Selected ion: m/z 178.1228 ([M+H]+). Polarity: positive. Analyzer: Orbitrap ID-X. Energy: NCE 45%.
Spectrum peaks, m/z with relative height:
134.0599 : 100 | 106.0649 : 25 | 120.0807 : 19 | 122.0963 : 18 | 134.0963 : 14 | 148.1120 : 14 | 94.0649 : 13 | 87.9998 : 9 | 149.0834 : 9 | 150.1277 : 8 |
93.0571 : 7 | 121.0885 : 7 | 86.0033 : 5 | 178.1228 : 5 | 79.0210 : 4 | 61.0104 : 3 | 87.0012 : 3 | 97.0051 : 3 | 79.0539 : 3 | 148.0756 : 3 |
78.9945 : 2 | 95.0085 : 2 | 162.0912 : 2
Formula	C11H15NO
Class	Benzene and substituted derivatives / Benzoyl derivatives
Name	4-(Diethylamino)benzaldehyde
Smiles	CCN(CC)c1ccc(C=O)cc1
